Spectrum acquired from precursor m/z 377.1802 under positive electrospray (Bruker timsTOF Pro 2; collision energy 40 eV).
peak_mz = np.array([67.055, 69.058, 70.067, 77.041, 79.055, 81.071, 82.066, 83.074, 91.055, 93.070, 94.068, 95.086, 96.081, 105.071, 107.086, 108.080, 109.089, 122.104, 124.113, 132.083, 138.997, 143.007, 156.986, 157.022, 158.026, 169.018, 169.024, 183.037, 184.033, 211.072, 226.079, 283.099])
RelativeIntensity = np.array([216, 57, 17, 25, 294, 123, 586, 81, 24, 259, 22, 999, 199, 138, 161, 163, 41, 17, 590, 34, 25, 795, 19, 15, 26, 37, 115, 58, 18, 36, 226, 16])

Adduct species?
[M+H-H2O]+
Which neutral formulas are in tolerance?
C19H24F6N2 (-2.2 ppm), C21H28ClFN2O2 (+2.9 ppm), C11H26ClF3N8O2 (+3.9 ppm); 92 CHNOPSFCl formulas within 10 ppm
Give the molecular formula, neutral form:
C21H28ClFN2O2
In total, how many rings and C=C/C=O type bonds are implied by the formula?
8
Which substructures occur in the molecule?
alcohol; urea; benzene ring; piperidine; aryl fluoride; aryl chloride
Proposed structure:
Clc1cccc(C2(CNC(=O)N3CCC(O)(C4CC4)CC3)CCCC2)c1F
